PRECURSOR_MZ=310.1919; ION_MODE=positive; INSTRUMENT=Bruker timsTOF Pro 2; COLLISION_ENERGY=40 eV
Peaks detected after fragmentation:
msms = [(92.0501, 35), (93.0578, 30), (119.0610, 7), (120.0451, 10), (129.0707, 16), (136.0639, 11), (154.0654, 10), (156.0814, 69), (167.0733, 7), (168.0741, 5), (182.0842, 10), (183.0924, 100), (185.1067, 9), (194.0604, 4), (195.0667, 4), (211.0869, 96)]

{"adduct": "[M+H]+", "formula": "C19H23N3O", "smiles": "O=C(NC1CCCCC1)c1cccc(NCc2ccccn2)c1"}
